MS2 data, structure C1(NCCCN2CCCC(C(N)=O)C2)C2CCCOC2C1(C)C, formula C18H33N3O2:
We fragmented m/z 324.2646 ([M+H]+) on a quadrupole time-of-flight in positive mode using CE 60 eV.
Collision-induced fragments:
Peak m/z | 69.070 | 77.039 | 79.055 | 83.049 | 84.082 | 91.055 | 93.071 | 95.087 | 96.081 | 97.066 | 98.061 | 112.077 | 124.077 | 124.113 | 141.103 | 169.134
Relative | 0.063 | 0.148 | 0.096 | 0.217 | 0.460 | 0.111 | 0.185 | 0.069 | 0.060 | 0.184 | 0.429 | 0.293 | 0.052 | 0.085 | 1.000 | 0.188
ann | C5H9+ | C6H5+ | C6H7+ | C5H7O+ | C5H10N+ | C7H7+ | C7H9+ | C7H11+ | C6H10N+ | C6H9O+ | C5H8NO+ | C6H10NO+ | C7H10NO+ | C8H14N+ | C7H13N2O+ | C9H17N2O+
Collision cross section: 174.2
